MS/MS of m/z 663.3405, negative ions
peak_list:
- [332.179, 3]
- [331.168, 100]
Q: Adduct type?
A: [2M-H]-
Q: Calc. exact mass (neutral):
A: 332.1736
Q: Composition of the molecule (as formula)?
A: C18H24N2O4
Q: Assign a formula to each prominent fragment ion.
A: 331.168 C18H23N2O4-
Q: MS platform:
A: Bruker timsTOF Pro 2
Q: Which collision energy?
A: 20 eV
Q: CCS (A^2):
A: 252.8
